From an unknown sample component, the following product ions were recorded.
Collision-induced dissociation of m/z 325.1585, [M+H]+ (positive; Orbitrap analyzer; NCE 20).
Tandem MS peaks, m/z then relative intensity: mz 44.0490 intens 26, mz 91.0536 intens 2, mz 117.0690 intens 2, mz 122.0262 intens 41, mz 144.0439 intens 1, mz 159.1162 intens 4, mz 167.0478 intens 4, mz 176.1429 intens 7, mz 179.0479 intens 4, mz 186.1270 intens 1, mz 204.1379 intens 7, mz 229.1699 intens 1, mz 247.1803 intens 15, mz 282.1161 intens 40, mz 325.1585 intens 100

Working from [M+H]+: M = 325.1585 - 1.0073 = 324.1512 Da.
22 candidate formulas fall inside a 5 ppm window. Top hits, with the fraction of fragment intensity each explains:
C16H24N2O3S +1.4 ppm, 99%
C13H25FN2O4S -2.1 ppm, 84%
C12H23F2N4O2P -4.5 ppm, 65%
Fragment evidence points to C16H24N2O3S; deviation +1.4 ppm, 6 rings plus double bonds.
Which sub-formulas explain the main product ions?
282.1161 C14H20NO3S+, loss of C2H5N
247.1803 C15H23N2O+, loss of CH2O2S
176.1429 C12H18N+, loss of C4H7NO3S
122.0262 C3H8NO2S+, loss of C13H17NO
44.0490 C2H6N+, loss of C14H19NO3S
Product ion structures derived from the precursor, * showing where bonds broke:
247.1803 *N(C)CC(=O)N1CCCCC(c2ccccc2)C1
176.1429 *N1CCCCC(c2ccccc2)C1
122.0262 *CN(C)S(C)(=O)=O
Output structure CN(CC(=O)N1CCCCC(c2ccccc2)C1)S(C)(=O)=O, formula C16H24N2O3S.
